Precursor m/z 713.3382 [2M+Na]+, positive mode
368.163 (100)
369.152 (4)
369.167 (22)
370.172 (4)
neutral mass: 345.1740
formula: C20H24FNO3
instrument: Bruker timsTOF Pro 2
collision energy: 60 eV
ccs: 274.0
